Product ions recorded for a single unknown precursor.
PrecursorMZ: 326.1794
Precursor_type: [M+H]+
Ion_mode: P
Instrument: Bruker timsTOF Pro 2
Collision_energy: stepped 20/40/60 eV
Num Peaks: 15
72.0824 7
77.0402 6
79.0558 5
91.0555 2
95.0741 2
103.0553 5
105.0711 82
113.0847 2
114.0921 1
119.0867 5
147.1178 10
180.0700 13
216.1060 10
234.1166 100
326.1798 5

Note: [M+H]+ assumed; M = 326.1794 - 1.0073 = 325.1721 Da.
Of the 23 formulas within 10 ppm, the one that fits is C17H27NO3S (+2.9 ppm, RDBE 5).
Observed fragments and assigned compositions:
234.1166 C10H20NO3S+, loss of C7H8
216.1060 C10H18NO2S+, loss of C7H10O
180.0700 C6H14NO3S+, loss of C11H14
147.1178 C11H15+, loss of C6H13NO3S
72.0824 C4H10N+, loss of C13H18O3S
Explained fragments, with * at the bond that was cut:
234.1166 *C(C)(C)CNC(=O)CS(=O)(=O)CC(C)C
180.0700 *NC(=O)CS(=O)(=O)CC(C)C
147.1178 *CC(C)(C)c1ccccc1C
72.0824 *NCC(*)(C)C
Hence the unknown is Cc1ccccc1C(C)(C)CNC(=O)CS(=O)(=O)CC(C)C, corresponding to C17H27NO3S.
